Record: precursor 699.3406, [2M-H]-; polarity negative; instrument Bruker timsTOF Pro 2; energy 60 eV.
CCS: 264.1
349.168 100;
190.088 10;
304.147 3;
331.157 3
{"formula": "C20H22N4O2", "precursor_ion": "C40H43N8O4-", "smiles": "CC(C)(C)c1ccc(O)c(NC(=O)c2cccc(Cn3cncn3)c2)c1", "name": "N-(5-tert-butyl-2-hydroxyphenyl)-3-[(1H-1,2,4-triazol-1-yl)methyl]benzamide"}
